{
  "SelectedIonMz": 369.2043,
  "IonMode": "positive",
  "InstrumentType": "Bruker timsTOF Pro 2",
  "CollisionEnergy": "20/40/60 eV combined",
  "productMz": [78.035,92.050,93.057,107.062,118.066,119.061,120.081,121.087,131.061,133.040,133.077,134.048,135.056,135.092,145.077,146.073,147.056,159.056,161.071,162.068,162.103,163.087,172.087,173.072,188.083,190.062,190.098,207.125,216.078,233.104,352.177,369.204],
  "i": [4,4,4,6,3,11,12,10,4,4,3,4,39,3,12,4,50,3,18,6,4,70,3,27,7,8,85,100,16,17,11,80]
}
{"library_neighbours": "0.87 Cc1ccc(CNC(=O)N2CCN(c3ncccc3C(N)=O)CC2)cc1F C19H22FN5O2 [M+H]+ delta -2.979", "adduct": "[M+H]+", "candidate_formulas": "C17H29N4O3P (-1.9 ppm), C19H24N6O2 (+2.6 ppm), C12H29FN8S2 (+8.0 ppm); 53 CHNOPSFCl formulas within 10 ppm", "formula": "C19H24N6O2", "precursor_ion": "C19H25N6O2+", "groups": "amide, urea, pyridine, piperazine", "smiles": "CCc1cnccc1CNC(=O)N1CCN(c2ncccc2C(N)=O)CC1"}
